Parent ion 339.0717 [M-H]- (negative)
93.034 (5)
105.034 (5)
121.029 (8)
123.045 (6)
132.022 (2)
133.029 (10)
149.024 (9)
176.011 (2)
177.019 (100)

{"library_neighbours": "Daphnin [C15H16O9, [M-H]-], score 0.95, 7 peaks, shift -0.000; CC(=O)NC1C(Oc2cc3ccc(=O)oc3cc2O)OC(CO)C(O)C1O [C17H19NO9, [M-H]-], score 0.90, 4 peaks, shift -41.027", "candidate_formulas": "C15H16O9 (-1.3 ppm), C12H13F5N4S (+2.6 ppm), C19H17ClN2S (-3.3 ppm); 50 CHNOPSFCl formulas within 5 ppm", "formula": "C15H16O9", "fragments": "177.019 C9H5O4-; 149.024 C8H5O3-; 133.029 C8H5O2-", "class": "Phenylpropanoids and polyketides > Coumarins and derivatives > Coumarin glycosides", "groups": "phenol, alcohol, glycoside, benzene ring", "name": "Daphnetin-8-glucoside", "smiles": "O=c1ccc2ccc(O)c(OC3OC(CO)C(O)C(O)C3O)c2o1", "main_family": "Thymelaeaceae", "instrument": "Orbitrap ID-X", "collision_energy": "NCE 60"}
